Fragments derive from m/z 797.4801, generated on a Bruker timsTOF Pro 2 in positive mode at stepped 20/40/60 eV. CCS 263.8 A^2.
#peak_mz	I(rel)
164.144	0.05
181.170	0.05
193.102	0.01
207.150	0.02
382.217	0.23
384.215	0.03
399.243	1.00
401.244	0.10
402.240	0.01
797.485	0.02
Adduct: [2M+H]+
Formula: C19H34N4O3S
Fragments: 181.170 C11H21N2+, 164.144 C11H18N+
Groups: primary amine, sulfonamide, urea, piperidine
Smiles: C1(CNC(=O)NCC2(N)C3CC4CC(C3)CC2C4)CCN(S(C)(=O)=O)CC1
